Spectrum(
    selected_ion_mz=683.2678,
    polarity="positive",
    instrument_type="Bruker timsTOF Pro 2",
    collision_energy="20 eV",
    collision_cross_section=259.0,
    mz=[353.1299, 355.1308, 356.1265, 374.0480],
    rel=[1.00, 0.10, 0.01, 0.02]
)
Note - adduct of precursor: [2M+Na]+. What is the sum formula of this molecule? C18H22N2O2S. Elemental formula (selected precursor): C36H44N4NaO4S2+.
